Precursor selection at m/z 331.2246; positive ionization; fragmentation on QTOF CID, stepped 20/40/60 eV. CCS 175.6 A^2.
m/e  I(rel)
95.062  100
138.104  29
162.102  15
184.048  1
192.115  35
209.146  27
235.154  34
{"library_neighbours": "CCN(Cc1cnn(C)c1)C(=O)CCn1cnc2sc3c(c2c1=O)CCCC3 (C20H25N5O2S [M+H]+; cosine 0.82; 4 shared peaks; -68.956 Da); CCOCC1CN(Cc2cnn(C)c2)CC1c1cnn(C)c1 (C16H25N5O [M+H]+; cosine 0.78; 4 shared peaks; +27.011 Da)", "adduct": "[M+H]+", "formula": "C17H26N6O", "fragments": "235.154 C12H19N4O+; 192.115 C10H14N3O+; 162.102 C9H12N3+; 138.104 C7H12N3+; 95.062 C5H7N2+", "smiles": "CCN(Cc1cnn(C)c1)C(=O)C1CNCC1c1cnn(C)c1C"}
